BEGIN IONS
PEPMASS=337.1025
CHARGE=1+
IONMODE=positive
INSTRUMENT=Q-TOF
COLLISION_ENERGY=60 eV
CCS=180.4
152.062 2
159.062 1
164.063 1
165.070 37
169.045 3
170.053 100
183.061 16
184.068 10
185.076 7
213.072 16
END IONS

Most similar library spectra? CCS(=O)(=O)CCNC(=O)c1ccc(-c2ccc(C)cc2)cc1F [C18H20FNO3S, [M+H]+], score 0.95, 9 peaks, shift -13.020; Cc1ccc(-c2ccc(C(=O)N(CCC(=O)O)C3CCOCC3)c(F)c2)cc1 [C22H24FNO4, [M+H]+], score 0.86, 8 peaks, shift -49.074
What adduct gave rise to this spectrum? [M+H]+
Write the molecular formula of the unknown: C16H17FN2O3S
Annotated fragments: 213.072 C14H10FO+, 170.053 C12H7F+, 165.070 C13H9+
Write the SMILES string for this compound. Cc1ccc(-c2ccc(C(=O)NCCS(N)(=O)=O)c(F)c2)cc1
